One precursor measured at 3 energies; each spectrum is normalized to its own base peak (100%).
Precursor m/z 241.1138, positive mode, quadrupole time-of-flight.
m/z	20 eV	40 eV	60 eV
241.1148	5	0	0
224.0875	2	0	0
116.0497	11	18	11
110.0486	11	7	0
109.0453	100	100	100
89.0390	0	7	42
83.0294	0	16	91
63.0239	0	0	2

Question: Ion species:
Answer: [M+H]+
Question: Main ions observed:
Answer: 116.0497 C8H6N+, 109.0453 C7H6F+, 89.0390 C7H5+
Question: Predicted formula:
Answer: C15H13FN2
Question: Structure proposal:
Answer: N#Cc1ccc(CNCc2cccc(F)c2)cc1
